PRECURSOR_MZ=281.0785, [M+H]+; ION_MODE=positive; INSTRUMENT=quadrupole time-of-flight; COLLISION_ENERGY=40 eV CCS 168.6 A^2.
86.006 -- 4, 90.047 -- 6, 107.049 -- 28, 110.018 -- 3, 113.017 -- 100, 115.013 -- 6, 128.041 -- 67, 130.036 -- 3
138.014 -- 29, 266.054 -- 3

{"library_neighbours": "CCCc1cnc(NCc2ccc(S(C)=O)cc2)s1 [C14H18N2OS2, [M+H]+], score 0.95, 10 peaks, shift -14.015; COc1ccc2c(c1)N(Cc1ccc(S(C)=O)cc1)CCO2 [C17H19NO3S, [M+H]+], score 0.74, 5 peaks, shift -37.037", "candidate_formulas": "C7H13ClF4N4O (-0.6 ppm), C7H14Cl2N8 (-2.2 ppm), C13H16N2OS2 (+2.9 ppm); 48 CHNOPSFCl formulas within 10 ppm", "formula": "C13H16N2OS2", "groups": "benzene ring; thiazole", "smiles": "CCc1cnc(NCc2ccc(S(C)=O)cc2)s1", "name": "5-ethyl-N-[(4-methanesulfinylphenyl)methyl]-1,3-thiazol-2-amine"}
